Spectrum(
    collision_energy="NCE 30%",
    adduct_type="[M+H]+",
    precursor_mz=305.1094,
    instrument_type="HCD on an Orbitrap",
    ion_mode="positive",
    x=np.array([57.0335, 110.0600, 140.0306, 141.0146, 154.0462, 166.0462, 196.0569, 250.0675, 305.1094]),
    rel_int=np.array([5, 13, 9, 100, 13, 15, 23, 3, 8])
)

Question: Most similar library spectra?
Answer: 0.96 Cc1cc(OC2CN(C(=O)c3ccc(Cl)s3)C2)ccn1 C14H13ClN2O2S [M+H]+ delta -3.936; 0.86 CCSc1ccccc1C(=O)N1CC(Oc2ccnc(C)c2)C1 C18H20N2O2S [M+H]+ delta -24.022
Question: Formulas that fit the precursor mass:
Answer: C16H14F2N2O2 (-0.7 ppm), C9H14F2N8S (-2.9 ppm), C9H11F3N8O (+4.4 ppm); 27 CHNOPSFCl formulas within 5 ppm
Question: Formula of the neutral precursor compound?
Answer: C16H14F2N2O2
Question: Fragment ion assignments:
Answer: 196.0569 C10H8F2NO+; 166.0462 C9H6F2N+; 141.0146 C7H3F2O+
